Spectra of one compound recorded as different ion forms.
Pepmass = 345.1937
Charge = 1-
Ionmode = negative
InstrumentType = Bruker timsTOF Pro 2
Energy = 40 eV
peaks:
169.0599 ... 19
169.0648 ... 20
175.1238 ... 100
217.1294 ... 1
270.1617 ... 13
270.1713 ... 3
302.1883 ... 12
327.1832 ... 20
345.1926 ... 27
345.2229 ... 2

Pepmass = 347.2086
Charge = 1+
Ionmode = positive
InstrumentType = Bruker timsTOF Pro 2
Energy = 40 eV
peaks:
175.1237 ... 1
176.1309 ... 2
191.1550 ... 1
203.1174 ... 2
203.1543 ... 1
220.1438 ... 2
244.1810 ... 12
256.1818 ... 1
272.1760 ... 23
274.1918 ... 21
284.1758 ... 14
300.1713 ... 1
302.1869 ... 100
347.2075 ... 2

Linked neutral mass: 346.2010 from 345.1937 as [M-H]-; 346.2013 from 347.2086 as [M+H]+
Question: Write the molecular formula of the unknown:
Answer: C18H26N4O3
Question: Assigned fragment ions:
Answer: from the [M+H]+ precursor, 302.1869 C17H24N3O2+, 284.1758 C17H22N3O+, 274.1918 C16H24N3O+, 272.1760 C16H22N3O+, 244.1810 C15H22N3+
Question: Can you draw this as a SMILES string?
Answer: CC1CCCN(c2cc(C(=O)NC3(C(N)=O)CCOCC3)ccn2)C1
